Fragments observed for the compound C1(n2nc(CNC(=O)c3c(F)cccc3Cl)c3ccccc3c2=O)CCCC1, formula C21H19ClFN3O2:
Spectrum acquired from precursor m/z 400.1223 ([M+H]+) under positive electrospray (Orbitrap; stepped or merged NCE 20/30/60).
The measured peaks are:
m/z	227.118	156.985	332.060	159.055	103.054	146.060	400.122	82.065	131.049	314.049	55.054	83.073	132.044	131.060	69.070	215.118
rel_int	100	75	73	60	42	34	29	19	11	10	6	5	5	5	3	3
